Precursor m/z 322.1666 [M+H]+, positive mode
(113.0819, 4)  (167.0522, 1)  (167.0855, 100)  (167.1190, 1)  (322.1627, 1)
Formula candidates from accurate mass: C12H24ClF4N3 (-0.5 ppm), C18H19N5O (+1.1 ppm), C18H27NS2 (+2.6 ppm), C10H23N7O3S (+3.2 ppm), C16H24N3O2P (-4.0 ppm); 12 CHNOPSFCl formulas within 5 ppm
Which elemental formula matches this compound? C18H19N5O
What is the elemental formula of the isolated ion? C18H20N5O+
SMILES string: O=C(NCCn1nccn1)NC(c1ccccc1)c1ccccc1
Instrument: Orbitrap ID-X
CE: 15% (normalized)
